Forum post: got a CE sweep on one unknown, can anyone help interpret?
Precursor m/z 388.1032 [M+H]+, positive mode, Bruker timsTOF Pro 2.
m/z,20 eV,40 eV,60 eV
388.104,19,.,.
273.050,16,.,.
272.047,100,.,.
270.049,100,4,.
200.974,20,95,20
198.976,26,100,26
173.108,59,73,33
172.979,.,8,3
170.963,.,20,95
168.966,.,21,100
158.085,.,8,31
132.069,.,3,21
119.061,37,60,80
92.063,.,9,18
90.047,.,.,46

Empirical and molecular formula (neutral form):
C19H22BrN3O
What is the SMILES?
COc1ccc(Br)cc1CNC(c1nc2ccccc2[nH]1)C(C)C
